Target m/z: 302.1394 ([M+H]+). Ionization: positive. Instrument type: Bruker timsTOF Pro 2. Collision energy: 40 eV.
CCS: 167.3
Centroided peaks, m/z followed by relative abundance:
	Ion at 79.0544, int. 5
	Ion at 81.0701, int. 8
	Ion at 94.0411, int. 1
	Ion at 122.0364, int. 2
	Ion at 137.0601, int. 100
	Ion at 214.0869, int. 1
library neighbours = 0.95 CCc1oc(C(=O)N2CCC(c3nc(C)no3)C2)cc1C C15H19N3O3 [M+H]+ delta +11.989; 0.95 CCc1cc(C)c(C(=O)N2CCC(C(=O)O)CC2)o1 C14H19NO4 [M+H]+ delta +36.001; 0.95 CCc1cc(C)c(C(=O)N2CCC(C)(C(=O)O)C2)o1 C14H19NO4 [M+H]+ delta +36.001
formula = C17H19NO4
fragments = 137.0601 C8H9O2+, 81.0701 C6H9+, 79.0544 C6H7+
smiles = CCc1oc(C(=O)N(C)c2ccccc2C(=O)OC)cc1C
